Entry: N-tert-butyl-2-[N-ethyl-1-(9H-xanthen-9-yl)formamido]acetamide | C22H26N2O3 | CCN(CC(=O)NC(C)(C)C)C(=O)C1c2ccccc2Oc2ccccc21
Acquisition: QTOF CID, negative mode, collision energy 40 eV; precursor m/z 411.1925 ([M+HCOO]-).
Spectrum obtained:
157.1350:30 180.9872:5 181.0656:100
